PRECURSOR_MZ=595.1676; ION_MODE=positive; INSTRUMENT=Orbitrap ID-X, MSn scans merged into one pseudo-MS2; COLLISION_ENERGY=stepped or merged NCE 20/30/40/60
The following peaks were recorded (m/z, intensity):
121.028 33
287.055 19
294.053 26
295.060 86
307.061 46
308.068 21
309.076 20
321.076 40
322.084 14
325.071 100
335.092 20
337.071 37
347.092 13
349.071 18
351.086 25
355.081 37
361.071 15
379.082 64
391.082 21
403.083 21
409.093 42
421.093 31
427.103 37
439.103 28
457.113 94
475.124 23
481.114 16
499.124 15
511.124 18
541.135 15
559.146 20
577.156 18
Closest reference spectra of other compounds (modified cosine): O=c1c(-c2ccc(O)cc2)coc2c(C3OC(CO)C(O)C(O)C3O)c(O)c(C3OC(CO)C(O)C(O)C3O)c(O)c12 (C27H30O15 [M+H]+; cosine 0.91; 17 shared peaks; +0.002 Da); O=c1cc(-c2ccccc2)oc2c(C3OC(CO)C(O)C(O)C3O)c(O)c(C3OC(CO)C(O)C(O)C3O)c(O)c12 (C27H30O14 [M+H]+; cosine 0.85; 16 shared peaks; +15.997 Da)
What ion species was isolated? [M+H]+
Best-fit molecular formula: C27H30O15
Can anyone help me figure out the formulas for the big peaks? 457.113 C23H21O10+, 325.071 C18H13O6+, 295.060 C17H11O5+
State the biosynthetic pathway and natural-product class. Shikimates and Phenylpropanoids > Flavonoids
Connectivity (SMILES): O=c1cc(-c2ccc(O)cc2)oc2c(C3OC(CO)C(O)C(O)C3O)c(O)c(C3OC(CO)C(O)C(O)C3O)c(O)c12
Q: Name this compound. Vicenin 2
Which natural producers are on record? Passiflora incarnata, Citrus reticulata and 83 more
